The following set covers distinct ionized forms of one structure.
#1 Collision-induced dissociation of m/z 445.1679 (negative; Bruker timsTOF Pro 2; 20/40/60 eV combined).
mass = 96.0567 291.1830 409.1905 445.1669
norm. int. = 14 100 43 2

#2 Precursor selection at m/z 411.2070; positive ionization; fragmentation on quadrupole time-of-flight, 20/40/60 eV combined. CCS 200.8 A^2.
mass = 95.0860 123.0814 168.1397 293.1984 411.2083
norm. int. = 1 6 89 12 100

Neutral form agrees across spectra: 410.1985 from 445.1679 as [M+Cl]-; 410.1997 from 411.2070 as [M+H]+.
- Identify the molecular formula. C19H30N4O4S
- Which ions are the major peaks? from the [M+H]+ precursor, 293.1984 C15H25N4O2+, 168.1397 C10H18NO+, 123.0814 C8H11O+
- Can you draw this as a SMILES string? Cc1cc(NC(=O)CN2CCCC3(CCOCC3)C2)n(C2CCS(=O)(=O)C2)n1
